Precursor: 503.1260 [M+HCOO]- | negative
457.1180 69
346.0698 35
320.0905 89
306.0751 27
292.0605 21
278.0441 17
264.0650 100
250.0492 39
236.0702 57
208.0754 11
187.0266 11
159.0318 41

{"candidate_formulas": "C26H19FN2O5 (0.0 ppm), C16H28FN2O8PS (-2.2 ppm), C23H26ClF3O2S (-3.5 ppm); 168 CHNOPSFCl formulas within 5 ppm", "formula": "C26H19FN2O5", "fragments": "292.0605 C17H10NO4-", "smiles": "O=C(Cn1cc(C(=O)c2ccccc2)c(=O)c2cc3c(cc21)OCCO3)Nc1ccc(F)cc1", "instrument": "Orbitrap ID-X, MSn scans merged into one pseudo-MS2", "collision_energy": "NCE 20/30/40/60 merged"}
